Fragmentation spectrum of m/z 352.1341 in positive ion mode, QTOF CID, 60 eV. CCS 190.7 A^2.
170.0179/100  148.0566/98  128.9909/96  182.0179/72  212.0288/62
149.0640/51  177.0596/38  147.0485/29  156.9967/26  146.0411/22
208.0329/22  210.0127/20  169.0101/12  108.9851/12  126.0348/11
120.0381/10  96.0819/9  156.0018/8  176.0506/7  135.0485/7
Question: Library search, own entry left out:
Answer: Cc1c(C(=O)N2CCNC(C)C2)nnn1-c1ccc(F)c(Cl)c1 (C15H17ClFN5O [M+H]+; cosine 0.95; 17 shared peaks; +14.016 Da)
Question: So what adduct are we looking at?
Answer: [M+H]+
Question: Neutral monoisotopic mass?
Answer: 351.1262
Question: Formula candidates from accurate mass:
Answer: C12H20F2N5O3P (-1.0 ppm), C13H20ClF2N5O2 (-1.5 ppm), C16H19ClFN5O (+1.7 ppm), C9H21F3N5O4P (-4.3 ppm), C13H19F2N3O6 (+7.5 ppm); 75 CHNOPSFCl formulas within 10 ppm
Question: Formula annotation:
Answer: C16H19ClFN5O
Question: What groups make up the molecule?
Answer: amide; secondary amine; benzene ring; piperazine; aryl fluoride; aryl chloride
Question: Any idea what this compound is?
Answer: 1-[1-(3-chloro-4-fluorophenyl)-5-methyl-1H-1,2,3-triazole-4-carbonyl]-3,5-dimethylpiperazine
Question: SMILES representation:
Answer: Cc1c(C(=O)N2CC(C)NC(C)C2)nnn1-c1ccc(F)c(Cl)c1
